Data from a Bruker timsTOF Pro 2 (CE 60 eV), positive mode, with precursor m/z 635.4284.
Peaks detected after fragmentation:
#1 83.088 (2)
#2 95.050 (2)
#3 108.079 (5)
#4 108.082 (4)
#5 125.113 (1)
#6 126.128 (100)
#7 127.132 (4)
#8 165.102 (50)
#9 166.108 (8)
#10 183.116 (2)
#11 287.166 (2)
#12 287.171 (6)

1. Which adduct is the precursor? [2M+H]+
2. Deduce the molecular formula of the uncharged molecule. C18H27N3O2
3. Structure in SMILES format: CNC(=O)c1ccc(C)c(NC(=O)C(N)CC2CCCCC2)c1
